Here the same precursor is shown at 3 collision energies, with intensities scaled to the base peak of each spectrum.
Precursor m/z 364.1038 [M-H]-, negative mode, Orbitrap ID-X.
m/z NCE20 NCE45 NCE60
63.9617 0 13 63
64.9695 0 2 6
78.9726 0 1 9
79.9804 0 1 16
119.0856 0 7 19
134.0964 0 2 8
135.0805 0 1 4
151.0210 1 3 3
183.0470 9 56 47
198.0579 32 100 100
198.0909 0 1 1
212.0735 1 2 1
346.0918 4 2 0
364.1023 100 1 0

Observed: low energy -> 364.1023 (C18H22NO3S2-) base peak; high energy -> 198.0579 (C9H12NO2S-) base peak.
Major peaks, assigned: 198.0579 C9H12NO2S-; 183.0470 C9H11O2S-; 119.0856 C9H11-; 79.9804 H2NO2S-; 63.9617 O2S-
What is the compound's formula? C18H23NO3S2
What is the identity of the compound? N-[(4-hydroxy-4,5,6,7-tetrahydro-1-benzothiophen-4-yl)methyl]-2,4,5-trimethylbenzene-1-sulfonamide
SMILES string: Cc1cc(C)c(S(=O)(=O)NCC2(O)CCCc3sccc32)cc1C
